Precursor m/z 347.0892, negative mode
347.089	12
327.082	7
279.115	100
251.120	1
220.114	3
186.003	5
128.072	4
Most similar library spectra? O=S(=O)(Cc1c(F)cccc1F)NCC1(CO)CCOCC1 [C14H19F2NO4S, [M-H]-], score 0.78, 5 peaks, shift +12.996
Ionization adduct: [M-H]-
Calc. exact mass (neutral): 348.0955
Provide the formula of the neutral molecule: C14H18F2N2O4S
Give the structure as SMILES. NC(=O)C1(CNS(=O)(=O)Cc2c(F)cccc2F)CCOCC1
Instrument: Bruker timsTOF Pro 2
CE: 20 eV
CCS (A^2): 173.4
